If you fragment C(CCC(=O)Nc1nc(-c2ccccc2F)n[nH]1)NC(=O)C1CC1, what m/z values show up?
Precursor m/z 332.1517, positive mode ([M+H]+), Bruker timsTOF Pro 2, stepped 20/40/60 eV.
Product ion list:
{"mz": [69.034, 86.060, 124.057, 137.052, 154.087, 178.066, 179.074, 205.053, 206.060, 246.115, 247.100, 314.142, 332.152],
 "intensity": [0.42, 0.15, 0.03, 0.07, 0.41, 0.03, 1.00, 0.06, 0.06, 0.16, 0.06, 0.03, 0.14],
 "assignment": ["C4H5O+", "C4H8NO+", "", "", "C8H12NO2+", "", "C8H8FN4+", "C9H6FN4O+", "", "C12H13FN5+", "C12H12FN4O+", "C16H17FN5O+", "C16H19FN5O2+"]}
CCS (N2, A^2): 176.3
